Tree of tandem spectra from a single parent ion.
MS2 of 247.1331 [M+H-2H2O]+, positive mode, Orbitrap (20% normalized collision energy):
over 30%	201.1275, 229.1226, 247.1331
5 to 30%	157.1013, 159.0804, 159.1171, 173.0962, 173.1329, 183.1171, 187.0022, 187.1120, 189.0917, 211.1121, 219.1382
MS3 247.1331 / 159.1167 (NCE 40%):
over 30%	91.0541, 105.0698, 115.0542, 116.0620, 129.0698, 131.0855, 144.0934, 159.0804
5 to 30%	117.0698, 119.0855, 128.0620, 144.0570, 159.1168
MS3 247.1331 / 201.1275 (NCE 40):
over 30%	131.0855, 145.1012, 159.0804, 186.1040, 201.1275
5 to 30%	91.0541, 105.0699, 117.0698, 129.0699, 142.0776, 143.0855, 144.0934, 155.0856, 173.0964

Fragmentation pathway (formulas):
C15H19O3+, minus C3H4O3 gives C12H15+
C15H19O3+, minus CH2O2 gives C14H17O+
Which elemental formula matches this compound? C15H22O5
Structural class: Terpene lactones
SMILES: C=C1C(=O)OC2C1CCC(C)C(CCC(=O)O)C2(C)O
